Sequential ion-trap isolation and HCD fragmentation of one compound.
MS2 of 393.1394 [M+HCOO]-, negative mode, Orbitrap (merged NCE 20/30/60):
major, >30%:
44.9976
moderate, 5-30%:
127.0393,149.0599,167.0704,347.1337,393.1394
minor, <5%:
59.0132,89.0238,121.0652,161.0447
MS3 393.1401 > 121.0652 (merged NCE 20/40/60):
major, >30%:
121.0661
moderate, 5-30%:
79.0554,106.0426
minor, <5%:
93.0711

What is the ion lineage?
C16H25O11- -(C8H16O10)-> C8H9O-
Give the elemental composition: C15H24O9
Any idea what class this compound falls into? Lipids and lipid-like molecules > Prenol lipids
Metabolite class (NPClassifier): Terpenoids > Monoterpenoids
Library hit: Ajugol
Any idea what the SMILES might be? O1C=CC2C(O)CC(C)(O)C2C1OC1OC(CO)C(O)C(O)C1O
Source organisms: Rehmannia glutinosa, Verbascum thapsus, Physostegia virginiana, among others
